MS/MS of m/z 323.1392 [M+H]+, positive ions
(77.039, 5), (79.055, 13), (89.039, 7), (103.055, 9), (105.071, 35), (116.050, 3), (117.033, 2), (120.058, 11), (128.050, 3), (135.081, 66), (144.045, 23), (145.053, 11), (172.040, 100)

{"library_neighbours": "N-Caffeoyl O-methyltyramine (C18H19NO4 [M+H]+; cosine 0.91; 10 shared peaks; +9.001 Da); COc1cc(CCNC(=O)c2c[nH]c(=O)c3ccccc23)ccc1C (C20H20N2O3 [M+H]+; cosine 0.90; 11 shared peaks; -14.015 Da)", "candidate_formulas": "C19H18N2O3 (+0.6 ppm), C7H18F4N8S (+2.5 ppm), C15H14N8O (+8.9 ppm); 49 CHNOPSFCl formulas within 10 ppm", "formula": "C19H18N2O3", "diagnostic_ions": "77.039 = phenyl", "smiles": "c1cc(OC)ccc1CCNC(=O)c1c[nH]c(=O)c2ccccc12", "name": "N-[2-(4-methoxyphenyl)ethyl]-1-oxo-1,2-dihydroisoquinoline-4-carboxamide", "instrument": "Bruker timsTOF Pro 2", "collision_energy": "40 eV", "ccs": "176.8"}
